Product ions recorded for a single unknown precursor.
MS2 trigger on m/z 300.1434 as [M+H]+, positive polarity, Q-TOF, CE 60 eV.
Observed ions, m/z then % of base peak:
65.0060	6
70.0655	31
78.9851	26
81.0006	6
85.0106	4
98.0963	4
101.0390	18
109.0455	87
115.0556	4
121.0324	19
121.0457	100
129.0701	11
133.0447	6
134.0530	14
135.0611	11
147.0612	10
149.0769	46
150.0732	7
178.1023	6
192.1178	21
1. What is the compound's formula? C15H22FNO2S
2. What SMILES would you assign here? CS(=O)(=O)CCCN1CCC(c2ccc(F)cc2)CC1
